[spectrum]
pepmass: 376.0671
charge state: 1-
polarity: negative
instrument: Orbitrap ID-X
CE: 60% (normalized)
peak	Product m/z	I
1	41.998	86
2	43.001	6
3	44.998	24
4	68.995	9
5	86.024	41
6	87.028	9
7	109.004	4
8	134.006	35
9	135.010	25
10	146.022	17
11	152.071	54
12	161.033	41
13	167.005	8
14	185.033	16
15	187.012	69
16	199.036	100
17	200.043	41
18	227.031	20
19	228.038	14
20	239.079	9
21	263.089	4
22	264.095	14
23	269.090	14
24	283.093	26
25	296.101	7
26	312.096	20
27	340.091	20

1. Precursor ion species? [M+Cl]-
2. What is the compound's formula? C15H14F3N3O3
3. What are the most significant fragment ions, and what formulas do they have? 340.091 C15H13F3N3O3-, 312.096 C14H13F3N3O2-, 264.095 C13H12F2N3O-, 161.033 C6H4F3N2-, 152.071 C8H10NO2-, 146.022 C6H3F3N-, 68.995 CF3-, 41.998 CNO-
4. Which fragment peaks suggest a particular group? 41.998 = cyanate
5. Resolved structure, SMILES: O=C(Nc1ccc(C(F)(F)F)nc1)c1coc(C2CCOCC2)n1
